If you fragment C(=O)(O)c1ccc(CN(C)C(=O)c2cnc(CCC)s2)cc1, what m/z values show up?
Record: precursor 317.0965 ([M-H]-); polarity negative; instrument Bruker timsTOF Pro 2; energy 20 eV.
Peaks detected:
mass	Abundance [%]
125.031	34
126.038	8
182.052	28
183.059	6
187.088	8
204.048	6
273.107	100
317.097	75
CCS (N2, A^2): 189.0
